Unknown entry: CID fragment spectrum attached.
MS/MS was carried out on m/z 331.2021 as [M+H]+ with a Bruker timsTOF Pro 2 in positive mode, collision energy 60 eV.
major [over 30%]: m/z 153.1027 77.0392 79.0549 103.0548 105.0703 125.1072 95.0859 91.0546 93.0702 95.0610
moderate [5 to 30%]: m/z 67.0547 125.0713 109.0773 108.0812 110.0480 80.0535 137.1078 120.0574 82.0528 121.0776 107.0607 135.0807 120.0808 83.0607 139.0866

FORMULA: C19H26N2O3
SMILES: CCc1ccccc1OCc1nc(C2(COC)CCCCC2)no1
